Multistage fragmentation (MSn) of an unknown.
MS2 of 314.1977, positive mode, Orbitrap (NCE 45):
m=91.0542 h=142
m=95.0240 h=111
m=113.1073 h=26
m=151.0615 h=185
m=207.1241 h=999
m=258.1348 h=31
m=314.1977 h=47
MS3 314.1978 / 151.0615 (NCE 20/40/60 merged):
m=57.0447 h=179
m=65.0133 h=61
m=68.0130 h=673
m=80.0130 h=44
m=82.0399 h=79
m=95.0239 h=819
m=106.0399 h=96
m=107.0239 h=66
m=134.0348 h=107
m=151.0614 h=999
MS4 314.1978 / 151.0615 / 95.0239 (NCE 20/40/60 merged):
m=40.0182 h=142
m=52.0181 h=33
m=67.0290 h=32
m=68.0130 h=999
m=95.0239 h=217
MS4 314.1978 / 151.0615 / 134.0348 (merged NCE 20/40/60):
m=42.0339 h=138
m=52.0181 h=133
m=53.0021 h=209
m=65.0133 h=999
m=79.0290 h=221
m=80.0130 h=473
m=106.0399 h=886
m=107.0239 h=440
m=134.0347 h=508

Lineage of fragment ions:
C17H24N5O+, minus C11H17N gives C6H7N4O+, minus C2H4N2 gives C4H3N2O+
C17H24N5O+, minus C11H17N gives C6H7N4O+, minus H3N gives C6H4N3O+
Identify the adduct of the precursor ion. [M+H]+. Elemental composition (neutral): C17H23N5O. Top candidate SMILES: CCCCN(C)c1ncc(C(=O)NCc2ccccc2)c(N)n1. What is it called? 4-AMINO-N-BENZYL-2-[BUTYL(METHYL)AMINO]PYRIMIDINE-5-CARBOXAMIDE.
